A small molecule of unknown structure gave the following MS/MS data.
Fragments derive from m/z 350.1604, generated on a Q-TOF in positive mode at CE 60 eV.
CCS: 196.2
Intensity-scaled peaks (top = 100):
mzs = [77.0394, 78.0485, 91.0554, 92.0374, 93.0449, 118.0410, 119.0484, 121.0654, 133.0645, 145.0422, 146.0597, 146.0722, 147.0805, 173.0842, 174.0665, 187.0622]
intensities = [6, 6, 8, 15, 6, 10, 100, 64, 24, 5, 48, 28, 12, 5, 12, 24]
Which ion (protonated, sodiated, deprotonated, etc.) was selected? [M+H]+. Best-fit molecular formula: C19H19N5O2. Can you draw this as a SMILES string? O=C(c1ccc(-n2cncn2)nc1)N(Cc1ccc(OC)cc1)C1CC1.
